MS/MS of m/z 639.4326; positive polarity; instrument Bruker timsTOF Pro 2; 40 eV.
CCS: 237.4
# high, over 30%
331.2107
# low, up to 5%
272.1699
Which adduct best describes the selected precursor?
[2M+Na]+
Predicted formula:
C16H28N4O2
